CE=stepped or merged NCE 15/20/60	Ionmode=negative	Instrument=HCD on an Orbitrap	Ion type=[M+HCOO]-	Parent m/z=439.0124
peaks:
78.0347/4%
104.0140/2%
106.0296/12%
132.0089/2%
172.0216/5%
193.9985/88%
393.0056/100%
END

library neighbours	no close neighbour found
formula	C15H8ClF5N2O3
fragments	393.0056 C15H7ClF5N2O3-; 193.9985 C7H4ClF3N-; 172.0216 C7H4F2NO2-; 106.0296 C6H4NO-; 78.0347 C5H4N-
smiles	O=C(Nc1ccc2c(c1)OC(F)(F)O2)Nc1ccc(Cl)c(C(F)(F)F)c1
